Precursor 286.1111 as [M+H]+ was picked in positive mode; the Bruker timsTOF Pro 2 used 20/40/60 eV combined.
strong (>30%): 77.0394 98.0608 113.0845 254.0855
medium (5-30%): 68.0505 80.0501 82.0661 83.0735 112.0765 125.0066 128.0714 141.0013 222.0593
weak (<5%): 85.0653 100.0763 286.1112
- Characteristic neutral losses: CH4O (methanol) to 254.0855
- Formula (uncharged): C13H19NO4S
- Propose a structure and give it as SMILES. COCC1CC(OC)CN1S(=O)(=O)c1ccccc1
